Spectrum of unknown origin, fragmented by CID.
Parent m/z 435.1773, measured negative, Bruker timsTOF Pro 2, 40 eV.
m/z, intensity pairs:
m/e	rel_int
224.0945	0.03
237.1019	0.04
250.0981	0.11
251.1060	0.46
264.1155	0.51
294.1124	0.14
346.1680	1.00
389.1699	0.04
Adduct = [M+HCOO]-
Precursor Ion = C22H23N6O4-
Neutral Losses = CH2O2 (formic acid from the adduct) to 389.1699
Formula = C21H22N6O2
Rdbe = 14
Groups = amide, aniline nitrogen, urea, benzene ring, imidazole
Smiles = Cn1ccnc1CNc1ccc(C(=O)Nc2ccc3c(c2)N(C(N)=O)CC3)cc1
